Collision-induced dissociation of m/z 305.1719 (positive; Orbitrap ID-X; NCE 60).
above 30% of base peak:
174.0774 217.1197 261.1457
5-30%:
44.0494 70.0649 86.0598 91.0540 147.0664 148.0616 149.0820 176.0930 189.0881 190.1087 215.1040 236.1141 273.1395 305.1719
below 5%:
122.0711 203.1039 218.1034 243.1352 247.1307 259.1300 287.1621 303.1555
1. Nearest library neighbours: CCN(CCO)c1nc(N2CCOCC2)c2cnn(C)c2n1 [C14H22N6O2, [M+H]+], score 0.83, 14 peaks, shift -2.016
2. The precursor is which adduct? [M+H]+
3. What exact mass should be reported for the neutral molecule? 304.1648
4. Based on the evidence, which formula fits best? C14H20N6O2
5. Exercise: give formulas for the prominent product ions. 261.1457 C12H17N6O+, 217.1197 C10H13N6+, 190.1087 C9H12N5+, 176.0930 C8H10N5+, 174.0774 C8H8N5+
6. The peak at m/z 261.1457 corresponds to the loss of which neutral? C2H4O
7. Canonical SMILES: Cn1ncc2c(N3CCOCC3)nc(N3CCOCC3)nc21
